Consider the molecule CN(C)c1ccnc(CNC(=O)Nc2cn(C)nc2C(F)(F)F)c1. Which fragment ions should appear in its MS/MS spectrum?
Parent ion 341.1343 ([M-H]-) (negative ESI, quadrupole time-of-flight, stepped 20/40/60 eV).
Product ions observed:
idx, mass, rel. int., annotation
1, 68.9961, 48, CF3-
2, 105.0457, 25, C6H5N2-
3, 149.0204, 243, 
4, 164.0443, 1000, C5H5F3N3-
5, 174.9998, 30, 
6, 176.0829, 98, C9H10N3O-
7, 341.1350, 288, C14H16F3N6O-
Ion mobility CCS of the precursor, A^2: 177.3
